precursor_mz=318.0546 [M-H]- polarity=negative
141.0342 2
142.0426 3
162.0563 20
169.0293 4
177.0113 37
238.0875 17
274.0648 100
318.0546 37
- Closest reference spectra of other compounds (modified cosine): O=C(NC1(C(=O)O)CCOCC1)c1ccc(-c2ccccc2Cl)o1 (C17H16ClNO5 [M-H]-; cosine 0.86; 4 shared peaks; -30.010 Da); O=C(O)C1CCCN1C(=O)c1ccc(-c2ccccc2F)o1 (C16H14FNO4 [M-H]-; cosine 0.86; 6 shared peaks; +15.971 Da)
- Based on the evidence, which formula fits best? C16H14ClNO4
- Major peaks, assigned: 274.0648 C15H13ClNO2-, 238.0875 C15H12NO2-, 177.0113 C10H6ClO-, 169.0293 C11H5O2-, 162.0563 C9H8NO2-
- Predicted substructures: carboxylic acid, amide, benzene ring, pyrrolidine, furan, aryl chloride
- Output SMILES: O=C(O)C1CCCN1C(=O)c1ccc(-c2ccccc2Cl)o1
- Instrument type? Bruker timsTOF Pro 2
- Collision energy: 20/40/60 eV combined
- Collision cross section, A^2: 172.3
